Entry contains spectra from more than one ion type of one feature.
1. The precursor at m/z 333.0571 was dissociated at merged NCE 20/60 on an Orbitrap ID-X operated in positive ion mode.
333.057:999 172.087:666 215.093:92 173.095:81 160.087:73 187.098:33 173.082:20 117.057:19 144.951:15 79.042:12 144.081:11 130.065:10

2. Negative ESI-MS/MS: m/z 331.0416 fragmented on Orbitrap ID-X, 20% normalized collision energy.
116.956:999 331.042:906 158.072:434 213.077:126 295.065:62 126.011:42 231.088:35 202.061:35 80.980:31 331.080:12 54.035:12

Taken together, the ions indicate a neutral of 332.0498 from 333.0571 as [M+H]+, 332.0489 from 331.0416 as [M-H]-.
FORMULA	C15H13ClN4OS
FRAGMENTS	from the [M+H]+ precursor, 215.093 C11H11N4O+, 187.098 C10H11N4+, 173.095 C10H11N3+, 172.087 C10H10N3+, 160.087 C9H10N3+
SMILES	Cn1nc(-c2ccncc2)cc1CNC(=O)c1ccc(Cl)s1
